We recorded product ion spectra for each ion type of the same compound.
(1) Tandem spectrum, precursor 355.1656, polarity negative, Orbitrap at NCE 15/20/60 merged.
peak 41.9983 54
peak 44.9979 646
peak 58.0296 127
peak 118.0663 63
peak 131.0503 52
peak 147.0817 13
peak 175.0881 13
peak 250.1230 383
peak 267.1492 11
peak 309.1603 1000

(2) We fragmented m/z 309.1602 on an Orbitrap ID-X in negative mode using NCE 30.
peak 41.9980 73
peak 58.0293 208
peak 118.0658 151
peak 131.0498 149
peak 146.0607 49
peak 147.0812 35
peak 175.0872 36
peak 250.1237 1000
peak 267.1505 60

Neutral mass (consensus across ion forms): 310.1674 from 355.1656 as [M+HCOO]-, 310.1675 from 309.1602 as [M-H]-
Question: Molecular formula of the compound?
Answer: C19H22N2O2
Question: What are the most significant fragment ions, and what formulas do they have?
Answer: from the [M-H]- precursor, 250.1237 C17H16NO-; 131.0498 C9H7O-; 118.0658 C8H8N-; 58.0293 C2H4NO-; 41.9980 CNO-
Question: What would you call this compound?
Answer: 2-(acetylamino)-3-phenyl-N-(1-phenylethyl)propanamide
Question: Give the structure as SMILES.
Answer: CC(=O)NC(Cc1ccccc1)C(=O)NC(C)c1ccccc1
